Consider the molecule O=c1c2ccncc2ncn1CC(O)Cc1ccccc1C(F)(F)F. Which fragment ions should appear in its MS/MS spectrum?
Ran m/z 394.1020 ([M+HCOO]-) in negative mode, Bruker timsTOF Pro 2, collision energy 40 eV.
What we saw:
strong (>30%): 188.045 144.056 146.036
medium (5-30%): 117.045
weak (<5%): 326.005
Ion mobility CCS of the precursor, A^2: 185.5
